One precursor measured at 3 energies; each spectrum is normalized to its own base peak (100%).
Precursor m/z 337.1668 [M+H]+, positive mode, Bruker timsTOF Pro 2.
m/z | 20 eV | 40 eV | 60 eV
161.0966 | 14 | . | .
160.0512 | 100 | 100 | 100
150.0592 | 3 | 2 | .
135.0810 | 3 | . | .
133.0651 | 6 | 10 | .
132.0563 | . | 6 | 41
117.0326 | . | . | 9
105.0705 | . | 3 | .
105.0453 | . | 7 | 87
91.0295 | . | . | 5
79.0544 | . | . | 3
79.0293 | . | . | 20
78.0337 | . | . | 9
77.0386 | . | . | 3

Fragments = 161.0966 C11H13O+; 160.0512 C8H6N3O+; 133.0651 C9H9O+; 132.0563 C7H6N3+
Formula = C19H20N4O2
Smiles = CCOc1ccc(C2CC2NC(=O)c2c(C)nn3cccnc23)cc1
